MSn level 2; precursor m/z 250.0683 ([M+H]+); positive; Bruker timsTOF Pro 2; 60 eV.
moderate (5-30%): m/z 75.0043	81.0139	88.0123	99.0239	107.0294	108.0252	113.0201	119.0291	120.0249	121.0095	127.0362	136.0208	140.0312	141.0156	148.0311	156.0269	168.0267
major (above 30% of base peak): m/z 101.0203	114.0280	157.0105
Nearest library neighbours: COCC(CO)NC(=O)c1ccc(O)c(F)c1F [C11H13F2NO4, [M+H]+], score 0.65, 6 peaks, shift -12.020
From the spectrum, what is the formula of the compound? C13H9F2NO2
Molecular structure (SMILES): c1(F)cc(O)c(C(=O)N(CC#C)CC#C)c(F)c1
